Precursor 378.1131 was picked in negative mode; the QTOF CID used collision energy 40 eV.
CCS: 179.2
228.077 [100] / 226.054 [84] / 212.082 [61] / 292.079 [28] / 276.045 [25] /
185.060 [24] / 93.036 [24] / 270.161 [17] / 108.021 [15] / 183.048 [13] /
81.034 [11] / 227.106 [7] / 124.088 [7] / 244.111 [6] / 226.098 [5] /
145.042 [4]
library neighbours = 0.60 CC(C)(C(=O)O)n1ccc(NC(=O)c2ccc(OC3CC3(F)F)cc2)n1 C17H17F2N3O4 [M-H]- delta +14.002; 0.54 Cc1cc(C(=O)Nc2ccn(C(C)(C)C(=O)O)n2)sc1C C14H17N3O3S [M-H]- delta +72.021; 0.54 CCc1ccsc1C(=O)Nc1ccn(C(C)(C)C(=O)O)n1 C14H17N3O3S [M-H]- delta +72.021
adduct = [M-H]-
neutral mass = 379.1202
formula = C17H21N3O5S
smiles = CC(C)S(=O)(=O)c1ccc(C(=O)Nc2ccn(C(C)(C)C(=O)O)n2)cc1
